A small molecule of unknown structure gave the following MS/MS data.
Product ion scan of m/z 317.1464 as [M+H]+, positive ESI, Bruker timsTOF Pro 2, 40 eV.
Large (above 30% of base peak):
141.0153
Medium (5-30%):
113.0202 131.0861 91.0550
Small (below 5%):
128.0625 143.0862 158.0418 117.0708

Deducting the [M+H]+ adduct from the precursor gives 317.1464 - 1.0073 = 316.1391 Da.
Accurate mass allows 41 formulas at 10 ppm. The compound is C18H18F2N2O (+1.3 ppm, 10 rings plus double bonds).
The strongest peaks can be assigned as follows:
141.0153 C7H3F2O+, loss of C11H16N2
131.0861 C10H11+, loss of C8H8F2N2O
128.0625 C10H8+, loss of C8H11F2N2O
113.0202 C6H3F2+, loss of C12H16N2O
Proposed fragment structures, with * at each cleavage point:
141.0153 *C(=O)c1cc(F)ccc1F
113.0202 *c1cc(F)ccc1F
The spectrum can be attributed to 1-[(3R,4R)-1-(2,5-difluorobenzoyl)-4-phenylpyrrolidin-3-yl]methanamine, C18H18F2N2O, c1(C(=O)N2CC(CN)C(c3ccccc3)C2)cc(F)ccc1F.
